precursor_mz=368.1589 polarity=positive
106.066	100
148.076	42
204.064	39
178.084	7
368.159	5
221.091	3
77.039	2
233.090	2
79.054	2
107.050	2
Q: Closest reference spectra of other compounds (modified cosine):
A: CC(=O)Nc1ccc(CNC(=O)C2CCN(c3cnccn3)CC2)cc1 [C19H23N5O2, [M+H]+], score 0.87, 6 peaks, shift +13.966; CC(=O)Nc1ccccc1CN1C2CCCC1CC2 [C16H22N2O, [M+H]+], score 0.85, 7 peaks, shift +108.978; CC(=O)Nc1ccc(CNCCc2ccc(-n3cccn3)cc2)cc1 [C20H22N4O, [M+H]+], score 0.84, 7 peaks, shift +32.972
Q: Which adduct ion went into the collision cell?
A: [M+H]+
Q: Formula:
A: C18H20F3N3O2
Q: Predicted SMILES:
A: CC(=O)Nc1ccc(CNC(=O)c2cc(C)n(CC(F)(F)F)c2C)cc1
Q: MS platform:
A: Bruker timsTOF Pro 2
Q: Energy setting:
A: 20/40/60 eV combined
Q: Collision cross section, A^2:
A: 190.3
